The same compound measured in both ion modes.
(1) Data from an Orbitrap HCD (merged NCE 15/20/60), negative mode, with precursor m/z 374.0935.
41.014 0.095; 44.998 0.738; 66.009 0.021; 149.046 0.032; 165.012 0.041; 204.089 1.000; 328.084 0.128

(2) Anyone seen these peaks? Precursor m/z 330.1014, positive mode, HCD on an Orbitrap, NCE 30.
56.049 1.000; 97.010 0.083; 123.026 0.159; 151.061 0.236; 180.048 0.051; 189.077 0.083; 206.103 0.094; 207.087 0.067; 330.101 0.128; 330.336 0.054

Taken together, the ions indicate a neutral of 329.0953 from 374.0935 as [M+HCOO]-, 329.0941 from 330.1014 as [M+H]+.
Q: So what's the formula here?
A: C15H15N5O2S
Q: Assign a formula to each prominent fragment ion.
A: from the [M+HCOO]- precursor, 204.089 C9H10N5O-; 149.046 C6H5N4O-
Q: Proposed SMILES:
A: Cc1cc(OC2CN(C(=O)Cc3ccsc3)C2)n2ncnc2n1
